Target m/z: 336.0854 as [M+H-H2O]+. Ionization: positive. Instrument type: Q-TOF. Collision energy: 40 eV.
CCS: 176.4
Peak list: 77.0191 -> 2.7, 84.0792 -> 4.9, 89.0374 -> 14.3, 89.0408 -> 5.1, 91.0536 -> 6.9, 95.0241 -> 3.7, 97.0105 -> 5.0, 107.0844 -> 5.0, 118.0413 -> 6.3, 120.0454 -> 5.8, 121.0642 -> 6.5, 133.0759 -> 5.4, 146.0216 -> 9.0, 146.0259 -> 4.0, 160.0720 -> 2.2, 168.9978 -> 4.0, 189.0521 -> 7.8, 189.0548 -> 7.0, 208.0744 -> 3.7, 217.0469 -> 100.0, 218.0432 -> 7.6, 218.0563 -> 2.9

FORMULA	C17H14F3NO4
GROUPS	carboxylic acid, amide, benzene ring, trifluoromethyl
SMILES	c1cccc(C(=O)O)c1NC(=O)c1ccc(COCC(F)(F)F)cc1
